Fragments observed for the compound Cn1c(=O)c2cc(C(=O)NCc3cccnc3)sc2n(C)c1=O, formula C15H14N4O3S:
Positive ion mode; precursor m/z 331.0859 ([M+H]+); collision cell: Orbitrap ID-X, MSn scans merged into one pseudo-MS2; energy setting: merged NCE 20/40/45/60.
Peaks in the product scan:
65.0385  0.07
66.0337  0.57
92.0493  0.13
93.0572  0.04
110.0058  0.23
135.0551  0.04
138.0007  0.38
165.9957  0.32
184.0063  0.05
223.0173  0.58
256.0540  0.02
259.0411  0.03
274.0646  0.07
331.0859  1.00
